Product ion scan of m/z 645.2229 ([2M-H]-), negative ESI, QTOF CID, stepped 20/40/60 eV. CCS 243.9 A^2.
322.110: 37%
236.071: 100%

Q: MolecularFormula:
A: C19H17NO4
Q: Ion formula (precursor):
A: C38H33N2O8-
Q: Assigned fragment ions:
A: 322.110 C19H16NO4-; 236.071 C15H10NO2-
Q: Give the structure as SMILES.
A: CC(C)(Oc1cc2c(cc1-c1cccc(C#N)c1)CCO2)C(=O)O
Q: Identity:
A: 2-{[5-(3-cyanophenyl)-2,3-dihydro-1-benzofuran-6-yl]oxy}-2-methylpropanoic acid
